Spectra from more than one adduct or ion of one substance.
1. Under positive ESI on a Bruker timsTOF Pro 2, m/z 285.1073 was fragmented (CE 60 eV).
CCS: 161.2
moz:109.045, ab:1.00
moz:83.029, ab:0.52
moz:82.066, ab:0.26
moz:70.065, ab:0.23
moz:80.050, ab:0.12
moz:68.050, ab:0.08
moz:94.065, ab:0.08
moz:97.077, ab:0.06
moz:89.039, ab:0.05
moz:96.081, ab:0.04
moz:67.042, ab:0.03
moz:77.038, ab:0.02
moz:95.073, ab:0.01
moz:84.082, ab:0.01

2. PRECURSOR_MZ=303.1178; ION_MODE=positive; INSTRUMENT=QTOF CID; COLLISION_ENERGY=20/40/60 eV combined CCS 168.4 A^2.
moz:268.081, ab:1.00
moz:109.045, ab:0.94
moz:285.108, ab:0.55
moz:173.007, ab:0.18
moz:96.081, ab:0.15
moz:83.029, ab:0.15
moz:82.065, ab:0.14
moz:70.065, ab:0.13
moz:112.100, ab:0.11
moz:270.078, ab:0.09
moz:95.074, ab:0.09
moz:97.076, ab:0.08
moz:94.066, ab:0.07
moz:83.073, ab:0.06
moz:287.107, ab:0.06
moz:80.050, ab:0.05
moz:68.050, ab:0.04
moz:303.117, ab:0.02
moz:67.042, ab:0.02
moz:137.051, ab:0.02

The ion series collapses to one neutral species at 302.1106 from 285.1073 as [M+H-H2O]+; 302.1105 from 303.1178 as [M+H]+.
Q: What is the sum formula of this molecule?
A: C13H19FN2O3S
Q: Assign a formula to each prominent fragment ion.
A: from the [M+H]+ precursor, 285.108 C13H18FN2O2S+; 268.081 C13H15FNO2S+; 173.007 C7H6FO2S+; 109.045 C7H6F+; 96.081 C6H10N+
Q: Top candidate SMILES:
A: Cc1cc(F)ccc1S(=O)(=O)N1CCC(O)(CN)CC1
